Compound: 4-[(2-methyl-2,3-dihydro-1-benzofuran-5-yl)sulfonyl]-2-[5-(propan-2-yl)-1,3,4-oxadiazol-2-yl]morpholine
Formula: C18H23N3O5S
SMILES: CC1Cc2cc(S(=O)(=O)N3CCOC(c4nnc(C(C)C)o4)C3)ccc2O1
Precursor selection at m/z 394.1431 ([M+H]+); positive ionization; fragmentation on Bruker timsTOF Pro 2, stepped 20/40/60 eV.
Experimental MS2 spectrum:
394.144; 100 C18H24N3O5S+
133.066; 96 C9H9O+
197.027; 63 C9H9O3S+
149.060; 48
79.055; 18 C6H7+
105.071; 15 C8H9+
103.055; 13 C8H7+
CCS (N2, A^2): 194.2
